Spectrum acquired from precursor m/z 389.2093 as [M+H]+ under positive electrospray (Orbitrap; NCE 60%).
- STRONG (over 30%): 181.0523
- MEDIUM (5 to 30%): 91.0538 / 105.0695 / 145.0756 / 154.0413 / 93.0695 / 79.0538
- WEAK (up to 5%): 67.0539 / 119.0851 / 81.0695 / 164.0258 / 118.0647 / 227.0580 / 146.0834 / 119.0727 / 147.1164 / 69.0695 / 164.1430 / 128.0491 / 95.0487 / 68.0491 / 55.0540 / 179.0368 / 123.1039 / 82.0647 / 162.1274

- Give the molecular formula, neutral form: C21H29ClN4O
- Precursor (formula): C21H30ClN4O+
- Tentative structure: O=C(c1ccc(Cl)c(N2CCCC2)n1)N1CCCCC12CC1CCC(C2)N1
